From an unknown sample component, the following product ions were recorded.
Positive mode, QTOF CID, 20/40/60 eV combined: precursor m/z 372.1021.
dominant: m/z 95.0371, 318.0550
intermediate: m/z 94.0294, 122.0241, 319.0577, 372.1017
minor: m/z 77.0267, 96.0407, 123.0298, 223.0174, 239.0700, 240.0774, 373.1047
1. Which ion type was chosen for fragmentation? [M+H]+
2. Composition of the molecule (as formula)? C18H17N3O4S
3. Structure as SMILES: CS(=O)(=O)c1ccc(-c2noc(-c3ccnc(OC4CCC4)c3)n2)cc1
4. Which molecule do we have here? 2-cyclobutoxy-4-[3-(4-methanesulfonylphenyl)-1,2,4-oxadiazol-5-yl]pyridine
